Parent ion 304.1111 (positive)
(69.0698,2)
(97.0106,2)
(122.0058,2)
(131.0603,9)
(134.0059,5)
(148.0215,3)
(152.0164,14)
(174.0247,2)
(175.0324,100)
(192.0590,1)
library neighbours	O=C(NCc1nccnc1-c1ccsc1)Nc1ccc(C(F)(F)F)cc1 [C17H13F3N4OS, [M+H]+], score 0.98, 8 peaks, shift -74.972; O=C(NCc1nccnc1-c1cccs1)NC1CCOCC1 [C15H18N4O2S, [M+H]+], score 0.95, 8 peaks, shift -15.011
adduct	[M+H]+
neutral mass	303.1041
formula	C15H17N3O2S
smiles	O=C(NCc1nccnc1-c1ccsc1)OC1CCCC1
instrument	Orbitrap ID-X
collision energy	NCE 60%
